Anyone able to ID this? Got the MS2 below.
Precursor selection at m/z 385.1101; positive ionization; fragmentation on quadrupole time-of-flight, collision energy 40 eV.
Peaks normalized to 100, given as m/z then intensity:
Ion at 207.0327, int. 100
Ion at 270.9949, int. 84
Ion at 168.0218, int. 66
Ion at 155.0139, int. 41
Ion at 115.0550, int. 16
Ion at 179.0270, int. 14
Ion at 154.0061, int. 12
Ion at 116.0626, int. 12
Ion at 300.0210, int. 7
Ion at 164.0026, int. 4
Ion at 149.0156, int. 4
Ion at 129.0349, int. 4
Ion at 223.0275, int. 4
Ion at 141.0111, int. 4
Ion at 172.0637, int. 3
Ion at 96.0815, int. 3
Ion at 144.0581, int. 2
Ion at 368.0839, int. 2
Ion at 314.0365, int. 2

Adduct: [M+H]+
Neutral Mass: 384.1023
Precursor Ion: C16H22ClN4O3S+
Fragments: 300.0210 C11H11ClN3O3S+, 270.9949 C10H8ClN2O3S+, 207.0327 C10H8ClN2O+, 141.0111 C5H5N2OS+
Formula: C16H21ClN4O3S
Rdbe: 8
Groups: methoxy; primary amine; sulfonamide; benzene ring; piperidine; pyrazole; aryl chloride
Smiles: COc1ccc(Cl)cc1-n1cc(S(=O)(=O)N2CCC(N)CC2C)cn1
